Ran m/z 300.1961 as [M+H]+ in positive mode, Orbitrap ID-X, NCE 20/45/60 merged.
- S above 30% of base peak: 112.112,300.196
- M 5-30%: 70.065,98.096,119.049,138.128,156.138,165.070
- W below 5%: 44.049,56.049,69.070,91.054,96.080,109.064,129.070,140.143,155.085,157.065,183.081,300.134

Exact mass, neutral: 299.1885
Give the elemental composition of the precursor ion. C19H26NO2+
Key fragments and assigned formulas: 156.138 C9H18NO+; 138.128 C9H16N+; 112.112 C7H14N+
Ion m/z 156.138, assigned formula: C9H18NO+
Single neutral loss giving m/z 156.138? C10H8O
Anyone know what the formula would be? C19H25NO2
Equivalents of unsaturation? 8
What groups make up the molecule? alcohol, tertiary amine, benzene ring, piperidine
Structure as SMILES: CC1CCN(CC(O)COc2ccc3ccccc3c2)CC1
